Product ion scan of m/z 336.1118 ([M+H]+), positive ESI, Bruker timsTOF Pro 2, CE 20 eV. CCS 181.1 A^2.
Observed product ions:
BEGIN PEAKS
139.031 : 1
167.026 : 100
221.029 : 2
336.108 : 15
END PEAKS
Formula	C16H18ClN3O3
Fragments	167.026 C9H8ClO+
Smiles	Cc1cc(C(=O)N2CCC(c3n[nH]c(=O)o3)CC2)c(C)cc1Cl
